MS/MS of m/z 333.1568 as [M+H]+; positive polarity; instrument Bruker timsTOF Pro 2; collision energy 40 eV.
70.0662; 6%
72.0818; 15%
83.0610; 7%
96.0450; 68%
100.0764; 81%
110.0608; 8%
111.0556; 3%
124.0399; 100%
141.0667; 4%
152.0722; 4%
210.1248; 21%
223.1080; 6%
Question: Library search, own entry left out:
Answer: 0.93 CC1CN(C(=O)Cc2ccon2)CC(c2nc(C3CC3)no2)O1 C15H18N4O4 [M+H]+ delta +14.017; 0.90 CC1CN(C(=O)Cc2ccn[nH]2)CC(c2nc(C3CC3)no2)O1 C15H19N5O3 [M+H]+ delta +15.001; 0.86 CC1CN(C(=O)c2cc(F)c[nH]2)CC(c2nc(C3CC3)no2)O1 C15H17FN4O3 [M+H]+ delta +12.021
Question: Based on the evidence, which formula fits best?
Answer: C16H20N4O4
Question: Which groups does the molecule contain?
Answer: amide, morpholine
Question: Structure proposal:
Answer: Cc1cc(CC(=O)N2CC(C)OC(c3nc(C4CC4)no3)C2)no1
